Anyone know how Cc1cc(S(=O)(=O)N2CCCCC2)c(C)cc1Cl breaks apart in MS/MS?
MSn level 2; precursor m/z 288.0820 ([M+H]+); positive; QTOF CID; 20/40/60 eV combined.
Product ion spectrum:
288.083 52
202.994 24
167.038 5
139.032 56
103.055 44
102.047 3
84.081 100
77.039 29
70.065 3
